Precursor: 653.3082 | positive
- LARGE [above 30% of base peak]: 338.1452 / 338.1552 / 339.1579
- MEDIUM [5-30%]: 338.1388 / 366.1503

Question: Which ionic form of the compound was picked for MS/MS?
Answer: [2M+Na]+
Question: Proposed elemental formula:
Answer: C17H21N3O3
Question: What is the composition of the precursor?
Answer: C34H42N6NaO6+
Question: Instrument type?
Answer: Bruker timsTOF Pro 2
Question: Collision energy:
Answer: 20/40/60 eV combined
Question: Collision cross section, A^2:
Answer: 244.1
